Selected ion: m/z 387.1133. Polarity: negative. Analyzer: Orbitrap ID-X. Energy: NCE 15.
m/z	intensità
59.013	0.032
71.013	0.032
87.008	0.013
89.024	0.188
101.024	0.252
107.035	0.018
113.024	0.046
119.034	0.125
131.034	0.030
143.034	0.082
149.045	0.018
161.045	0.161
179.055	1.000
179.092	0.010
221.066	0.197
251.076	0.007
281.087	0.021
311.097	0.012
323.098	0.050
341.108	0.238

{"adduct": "[M+HCOO]-", "formula": "C12H22O11", "fragments": "341.108 C12H21O11-; 221.066 C8H13O7-; 179.055 C6H11O6-; 161.045 C6H9O5-; 143.034 C6H7O4-; 119.034 C4H7O4-; 101.024 C4H5O3-; 89.024 C3H5O3-", "neutral_losses": "CH2O2 (formic acid from the adduct) to 341.108", "diagnostic_ions": "113.024 = hexuronic-acid or hexose ring fragment; 59.013 = acetate or sugar cross-ring ion", "rdbe": "2", "class": "Organic oxygen compounds > Organooxygen compounds", "groups": "alcohol, glycoside", "smiles": "OCC1OC(OCC2OC(O)(CO)C(O)C2O)C(O)C(O)C1O", "name": "6-O-alpha-D-glucopyranosyl-beta-D-fructofuranose"}
